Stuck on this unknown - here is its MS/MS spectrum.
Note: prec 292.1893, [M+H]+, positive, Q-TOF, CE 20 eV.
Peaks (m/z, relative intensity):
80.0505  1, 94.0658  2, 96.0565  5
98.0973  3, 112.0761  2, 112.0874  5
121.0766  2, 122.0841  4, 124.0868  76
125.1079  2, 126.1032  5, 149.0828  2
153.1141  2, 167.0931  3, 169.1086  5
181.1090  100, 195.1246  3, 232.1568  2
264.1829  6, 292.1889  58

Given [M+H]+, one obtains M = 292.1893 - 1.0073 = 291.1820 Da.
Mass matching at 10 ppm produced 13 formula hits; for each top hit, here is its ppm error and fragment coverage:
C15H24F3NO +3.5 ppm, 93%
C13H21N7O +4.3 ppm, 100%
C17H25NO3 -4.9 ppm, 93%
C13H29N3S2 +6.0 ppm, 55%
C12H25N3O5 +8.9 ppm, 60%
Assigned: C13H21N7O; ppm error +4.3; rings + double bonds 7.
My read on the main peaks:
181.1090 C8H13N4O+, loss of C5H9N3
169.1086 C7H13N4O+, loss of C6H9N3
124.0868 C6H10N3+, loss of C7H12N4O
112.0874 C5H10N3+, loss of C8H12N4O
96.0565 C4H6N3+, loss of C9H16N4O
Pretty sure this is CCn1nnc(C)c1CN1CC(OC)C(c2c[nH]nn2)C1 - formula checks out as C13H21N7O.
